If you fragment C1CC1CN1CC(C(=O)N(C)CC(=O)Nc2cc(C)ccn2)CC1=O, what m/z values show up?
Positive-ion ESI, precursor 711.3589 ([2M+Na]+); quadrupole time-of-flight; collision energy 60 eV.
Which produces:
strong (>30%): 218.153 367.174 [C18H24N4NaO3+]
medium (5-30%): 121.064 [C8H9O+] 259.099 259.106 [C12H16N2NaO3+]
CCS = 252.4
